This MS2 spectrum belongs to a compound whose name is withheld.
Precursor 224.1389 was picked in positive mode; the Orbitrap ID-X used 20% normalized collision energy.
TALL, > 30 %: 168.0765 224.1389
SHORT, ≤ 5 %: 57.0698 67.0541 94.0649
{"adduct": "[M+H]+", "neutral_mass": "223.1321", "formula": "C11H17N3O2", "smiles": "CC(C)Cn1nnc2c1CC(C(=O)O)CC2"}
